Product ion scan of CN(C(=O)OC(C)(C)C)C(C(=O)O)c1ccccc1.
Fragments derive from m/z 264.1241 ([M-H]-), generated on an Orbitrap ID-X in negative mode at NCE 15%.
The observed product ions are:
- intense: 73.0653, 118.0656, 220.1333
- moderate: 57.0340, 134.0604, 164.0708
- faint: 144.0458
